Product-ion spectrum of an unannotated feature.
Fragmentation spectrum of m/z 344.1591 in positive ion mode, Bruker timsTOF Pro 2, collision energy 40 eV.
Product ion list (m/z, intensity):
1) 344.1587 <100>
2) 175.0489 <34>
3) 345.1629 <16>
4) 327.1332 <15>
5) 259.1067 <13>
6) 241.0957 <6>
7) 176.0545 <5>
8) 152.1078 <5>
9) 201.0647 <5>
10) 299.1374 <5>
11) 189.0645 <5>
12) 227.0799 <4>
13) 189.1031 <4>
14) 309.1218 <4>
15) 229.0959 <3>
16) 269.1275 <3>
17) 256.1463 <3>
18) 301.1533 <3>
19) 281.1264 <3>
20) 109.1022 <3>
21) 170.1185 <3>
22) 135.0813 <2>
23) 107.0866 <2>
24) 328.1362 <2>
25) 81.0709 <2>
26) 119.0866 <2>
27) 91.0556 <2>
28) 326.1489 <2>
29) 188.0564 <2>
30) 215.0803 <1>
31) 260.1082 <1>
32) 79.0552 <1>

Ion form [M+H]+; neutral M computed as 344.1591 - 1.0073 = 343.1518.
Elemental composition C16H20F3N3O2 (+3.1 ppm, RDBE 7), picked from 51 formulas within 10 ppm.
Fragment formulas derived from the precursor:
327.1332 C16H18F3N2O2+, loss of ammonia (H3N)
309.1218 C16H16F3N2O+, loss of H5NO
299.1374 C15H18F3N2O+, loss of formamide (or NH3 + CO) (CH3NO)
259.1067 C12H14F3N2O+, loss of C4H7NO
241.0957 C12H12F3N2+, loss of C4H9NO2
229.0959 C11H12F3N2+, loss of C5H9NO2
227.0799 C11H10F3N2+, loss of C5H11NO2
189.0645 C8H8F3N2+, loss of C8H13NO2
175.0489 C7H6F3N2+, loss of C9H15NO2
Fragmentation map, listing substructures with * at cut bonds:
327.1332 *C(=O)C1CCOC1C1CCN(c2ccnc(C(F)(F)F)c2)CC1
299.1374 *C1CCOC1C1CCN(c2ccnc(C(F)(F)F)c2)CC1
259.1067 *OC(*)C1CCN(c2ccnc(C(F)(F)F)c2)CC1
241.0957 *C(*)C1CCN(c2ccnc(C(F)(F)F)c2)CC1
Conclusion: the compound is NC(=O)C1CCOC1C1CCN(c2ccnc(C(F)(F)F)c2)CC1, formula C16H20F3N3O2.
Note: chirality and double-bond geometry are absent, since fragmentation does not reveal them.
